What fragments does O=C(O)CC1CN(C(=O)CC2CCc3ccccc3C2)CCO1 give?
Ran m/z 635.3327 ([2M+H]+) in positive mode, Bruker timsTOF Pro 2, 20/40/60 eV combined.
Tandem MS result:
dominant (30-100%) | 318.171
intermediate (5-30%) | 129.070 146.082
minor (0-5%) | 110.060 128.071 173.095 214.159
